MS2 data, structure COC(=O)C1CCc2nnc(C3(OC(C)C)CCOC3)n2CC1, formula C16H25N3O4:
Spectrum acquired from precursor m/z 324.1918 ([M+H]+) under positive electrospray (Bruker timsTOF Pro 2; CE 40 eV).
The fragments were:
87.0443=8 109.0763=3 136.0875=52 162.1031=7 164.0827=18
176.0823=11 176.1191=29 196.1089=100 204.1136=40 222.1247=18
232.1091=8 236.1041=32 236.1403=25 264.1352=45 282.1459=12
324.1939=8
